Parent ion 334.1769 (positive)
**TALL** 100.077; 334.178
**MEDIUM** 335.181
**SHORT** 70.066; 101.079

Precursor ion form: [M+H]+. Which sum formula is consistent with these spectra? C17H23N3O4. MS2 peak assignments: 100.077 C5H10NO+. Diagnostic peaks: 100.077 = methylene-morpholinium. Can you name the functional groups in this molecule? amide; tertiary amine; benzene ring; morpholine. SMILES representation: C1COCCN1CC(=O)Nc1ccc(NC(=O)C2CCCO2)cc1. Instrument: Bruker timsTOF Pro 2. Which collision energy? 20/40/60 eV combined. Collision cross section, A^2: 190.2.
